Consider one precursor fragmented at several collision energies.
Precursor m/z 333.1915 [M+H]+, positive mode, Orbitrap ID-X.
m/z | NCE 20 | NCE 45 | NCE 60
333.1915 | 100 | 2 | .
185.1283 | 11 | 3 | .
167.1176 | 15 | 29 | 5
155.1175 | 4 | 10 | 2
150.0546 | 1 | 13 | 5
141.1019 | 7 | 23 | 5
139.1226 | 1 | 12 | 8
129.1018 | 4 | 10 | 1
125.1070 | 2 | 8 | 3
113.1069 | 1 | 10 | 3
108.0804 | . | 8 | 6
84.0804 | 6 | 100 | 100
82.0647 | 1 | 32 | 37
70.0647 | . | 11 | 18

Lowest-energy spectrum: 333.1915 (C17H25N4O3+) on top. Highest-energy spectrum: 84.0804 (C5H10N+) on top.
Which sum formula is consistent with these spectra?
C17H24N4O3
Output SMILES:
COc1cncc(C(=O)NC2CN(C3CCCN(C)C3=O)C2)c1C
